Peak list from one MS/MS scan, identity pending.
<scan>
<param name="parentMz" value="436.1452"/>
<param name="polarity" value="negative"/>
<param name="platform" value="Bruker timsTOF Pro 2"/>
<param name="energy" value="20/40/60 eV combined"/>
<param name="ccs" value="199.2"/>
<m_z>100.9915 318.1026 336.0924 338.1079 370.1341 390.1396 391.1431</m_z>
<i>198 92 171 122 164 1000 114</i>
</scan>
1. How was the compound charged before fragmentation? [M+HCOO]-
2. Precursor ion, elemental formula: C18H25ClF2N3O5-
3. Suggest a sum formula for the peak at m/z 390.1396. C17H23ClF2N3O3-
4. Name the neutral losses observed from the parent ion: CH2O2 (formic acid from the adduct) to 390.1396
5. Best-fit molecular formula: C17H24ClF2N3O3
6. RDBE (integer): 6
7. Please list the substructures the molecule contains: amide; alcohol; methoxy; pyrazole; aryl chloride
8. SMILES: COC1(C(=O)NC2CC(Cn3cc(Cl)cn3)CC2O)CCC(F)(F)CC1
